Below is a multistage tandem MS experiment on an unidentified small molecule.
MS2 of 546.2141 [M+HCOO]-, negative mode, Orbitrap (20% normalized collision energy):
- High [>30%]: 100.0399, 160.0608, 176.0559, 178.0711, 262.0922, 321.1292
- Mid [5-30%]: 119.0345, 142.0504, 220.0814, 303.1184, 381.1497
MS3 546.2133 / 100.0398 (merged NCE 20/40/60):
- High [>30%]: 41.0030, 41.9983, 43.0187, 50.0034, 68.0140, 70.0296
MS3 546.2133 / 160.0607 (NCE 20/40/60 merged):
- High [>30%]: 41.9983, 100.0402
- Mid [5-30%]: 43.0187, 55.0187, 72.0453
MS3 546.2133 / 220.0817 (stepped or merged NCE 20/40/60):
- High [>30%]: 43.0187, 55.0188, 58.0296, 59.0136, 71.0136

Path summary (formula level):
C19H36N3O15-, minus C15H30N2O13 gives C4H6NO2-
C19H36N3O15-, minus C13H26N2O11 gives C6H10NO4-
C19H36N3O15-, minus C11H22N2O9 gives C8H14NO6-
{"formula": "C18H35N3O13", "np_class": "Carbohydrates / Polyols / Amino cyclitols", "name": "D-Glucosaminide", "smiles": "NC1C(OC2C(CO)OC(OC3C(CO)OC(O)C(N)C3O)C(N)C2O)OC(CO)C(O)C1O", "reported_from": "Mycosphaerella pinodes"}
